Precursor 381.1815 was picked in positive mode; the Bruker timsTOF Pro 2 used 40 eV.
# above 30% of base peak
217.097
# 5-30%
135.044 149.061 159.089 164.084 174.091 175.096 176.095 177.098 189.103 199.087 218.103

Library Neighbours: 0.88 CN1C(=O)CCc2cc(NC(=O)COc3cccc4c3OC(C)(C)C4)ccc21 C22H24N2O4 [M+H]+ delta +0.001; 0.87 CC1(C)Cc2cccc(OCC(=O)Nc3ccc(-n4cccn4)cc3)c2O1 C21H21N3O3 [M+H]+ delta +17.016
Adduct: [M+H]+
Formula: C22H24N2O4
Fragments: 217.097 C12H13N2O2+; 199.087 C12H11N2O+; 189.103 C11H13N2O+; 176.095 C10H12N2O+; 174.091 C11H12NO+; 164.084 C10H12O2+; 149.061 C9H9O2+; 135.044 C8H7O2+
Smiles: C1CCC(=O)Nc2ccc(NC(=O)COc3cccc4c3OC(C)(C)C4)cc21
